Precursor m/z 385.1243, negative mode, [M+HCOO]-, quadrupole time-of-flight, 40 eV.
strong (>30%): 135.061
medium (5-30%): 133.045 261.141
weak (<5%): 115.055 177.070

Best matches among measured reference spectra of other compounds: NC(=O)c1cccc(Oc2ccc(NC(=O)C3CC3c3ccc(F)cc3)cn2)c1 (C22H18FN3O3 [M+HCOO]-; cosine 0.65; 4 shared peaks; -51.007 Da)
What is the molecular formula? C16H21FN2O3S
Report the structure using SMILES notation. CS(=O)(=O)N1CCCC(NC(=O)CC=Cc2cccc(F)c2)C1
